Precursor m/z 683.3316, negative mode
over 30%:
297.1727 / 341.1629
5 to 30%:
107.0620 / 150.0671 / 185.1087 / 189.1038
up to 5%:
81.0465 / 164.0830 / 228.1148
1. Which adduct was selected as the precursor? [2M-H]-
2. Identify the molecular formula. C18H22N4O3
3. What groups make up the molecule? carboxylic acid, amide, aniline nitrogen, benzene ring, piperazine, pyrazole
4. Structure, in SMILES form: Cc1ccc(N2CCN(C(=O)c3cc(C(=O)O)nn3C)CC2)c(C)c1
5. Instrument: Bruker timsTOF Pro 2
6. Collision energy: 40 eV
7. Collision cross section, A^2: 273.0
